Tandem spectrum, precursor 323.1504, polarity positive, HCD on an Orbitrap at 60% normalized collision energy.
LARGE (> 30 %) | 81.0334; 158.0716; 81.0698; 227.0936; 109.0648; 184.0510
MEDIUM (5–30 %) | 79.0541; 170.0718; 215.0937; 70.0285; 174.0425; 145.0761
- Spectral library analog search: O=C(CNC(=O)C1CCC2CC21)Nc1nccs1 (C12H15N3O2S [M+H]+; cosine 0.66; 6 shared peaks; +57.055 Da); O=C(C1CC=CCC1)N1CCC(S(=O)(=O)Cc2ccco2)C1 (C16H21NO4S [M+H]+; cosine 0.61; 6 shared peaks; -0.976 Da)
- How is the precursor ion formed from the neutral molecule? [M+H]+
- Which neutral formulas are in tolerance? C10H20ClFN8O (-0.4 ppm), C18H18N4O2 (+0.5 ppm), C12H23ClF4N2O (-1.2 ppm), C10H22N6O4S (+2.5 ppm); 20 CHNOPSFCl formulas within 5 ppm
- Give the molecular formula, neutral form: C18H18N4O2
- Fragmentation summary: 227.0936 C12H11N4O+, 158.0716 C9H8N3+, 109.0648 C7H9O+, 81.0698 C6H9+, 81.0334 C5H5O+
- Proposed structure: CC(Cc1ccco1)N1CC(O)=C(c2nc3ccccc3[nH]2)C1=N
